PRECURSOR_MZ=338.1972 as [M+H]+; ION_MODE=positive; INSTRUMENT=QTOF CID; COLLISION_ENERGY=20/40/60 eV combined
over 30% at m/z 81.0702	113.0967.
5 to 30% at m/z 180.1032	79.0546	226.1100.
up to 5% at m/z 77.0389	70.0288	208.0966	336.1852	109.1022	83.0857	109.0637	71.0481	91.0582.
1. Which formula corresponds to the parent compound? C18H27NO5
2. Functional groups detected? ester, imide, methoxy
3. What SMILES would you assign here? COC1CCCC(OC(=O)C(C)N2C(=O)C3CCCCC3C2=O)C1
